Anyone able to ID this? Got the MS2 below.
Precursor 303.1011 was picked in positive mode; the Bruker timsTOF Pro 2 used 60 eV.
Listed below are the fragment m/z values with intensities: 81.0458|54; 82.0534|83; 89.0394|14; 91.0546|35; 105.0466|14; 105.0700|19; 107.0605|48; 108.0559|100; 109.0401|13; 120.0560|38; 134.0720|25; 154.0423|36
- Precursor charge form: [M+H]+
- Elemental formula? C15H15ClN4O
- Putative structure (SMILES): Cn1cc(-c2cc(CNc3cc(C)ccc3Cl)on2)cn1
- What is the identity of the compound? 2-chloro-5-methyl-N-{[3-(1-methyl-1H-pyrazol-4-yl)-1,2-oxazol-5-yl]methyl}aniline
